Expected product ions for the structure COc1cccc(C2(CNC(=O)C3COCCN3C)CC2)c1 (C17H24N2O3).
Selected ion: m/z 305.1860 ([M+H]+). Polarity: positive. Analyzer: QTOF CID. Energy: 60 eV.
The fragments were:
70.0652(32), 72.0807(15), 90.0470(3), 91.0548(3), 100.0761(100), 103.0548(3), 118.0417(4), 121.0651(3)
131.0497(2), 133.0654(2)
CCS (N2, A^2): 174.2
